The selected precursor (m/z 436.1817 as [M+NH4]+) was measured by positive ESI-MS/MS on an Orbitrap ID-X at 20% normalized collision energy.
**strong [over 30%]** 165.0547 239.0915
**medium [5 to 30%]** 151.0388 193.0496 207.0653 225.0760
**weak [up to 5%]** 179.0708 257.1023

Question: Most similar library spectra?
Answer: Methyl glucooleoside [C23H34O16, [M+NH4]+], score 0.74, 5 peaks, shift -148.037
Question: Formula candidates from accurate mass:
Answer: C18H17F3N8O (+0.3 ppm), C18H26O11 (+0.9 ppm), C18H30Cl2F2O4 (-2.5 ppm), C17H21F3N4O5 (+3.5 ppm), C16H32Cl2N2O4S (+4.5 ppm); 91 CHNOPSFCl formulas within 5 ppm
Question: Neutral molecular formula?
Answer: C18H26O11
Question: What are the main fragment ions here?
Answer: 239.0915 C12H15O5+, 225.0760 C11H13O5+, 207.0653 C11H11O4+, 193.0496 C10H9O4+, 165.0547 C9H9O3+, 151.0388 C8H7O3+
Question: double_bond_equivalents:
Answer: 6
Question: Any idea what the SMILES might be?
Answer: CC=C1C(OC2OC(CO)C(O)C(O)C2O)OC=C(C(=O)OC)C1CC(=O)OC
Question: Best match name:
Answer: oleoside dimethyl ester
Question: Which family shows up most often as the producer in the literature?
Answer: Oleaceae
